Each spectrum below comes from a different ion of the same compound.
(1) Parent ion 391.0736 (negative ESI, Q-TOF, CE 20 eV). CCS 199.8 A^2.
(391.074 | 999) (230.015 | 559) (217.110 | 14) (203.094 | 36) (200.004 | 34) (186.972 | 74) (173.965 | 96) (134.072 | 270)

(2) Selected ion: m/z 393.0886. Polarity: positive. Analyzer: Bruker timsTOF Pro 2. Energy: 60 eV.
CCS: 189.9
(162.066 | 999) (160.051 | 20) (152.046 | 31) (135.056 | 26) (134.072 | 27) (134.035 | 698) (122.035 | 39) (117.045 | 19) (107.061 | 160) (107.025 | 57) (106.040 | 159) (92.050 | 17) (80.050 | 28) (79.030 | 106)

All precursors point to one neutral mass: 392.0809 from 391.0736 as [M-H]-, 392.0813 from 393.0886 as [M+H]+.
What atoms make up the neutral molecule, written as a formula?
C18H18Cl2N4O2
MS2 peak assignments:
from the [M-H]- precursor, 230.015 C10H10Cl2NO-, 203.094 C10H11N4O-, 200.004 C9H8Cl2N-, 186.972 C8H5Cl2O-, 134.072 C7H8N3-
Proposed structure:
O=C(Nc1cnc(C2CC2)nc1)N1CCOC(c2ccc(Cl)c(Cl)c2)C1
